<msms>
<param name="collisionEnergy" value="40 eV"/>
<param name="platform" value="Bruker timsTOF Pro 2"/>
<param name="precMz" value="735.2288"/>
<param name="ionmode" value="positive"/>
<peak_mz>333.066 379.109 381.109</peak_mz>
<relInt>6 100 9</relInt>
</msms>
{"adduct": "[2M+Na]+", "neutral_mass": "356.1195", "formula": "C19H20N2O3S"}
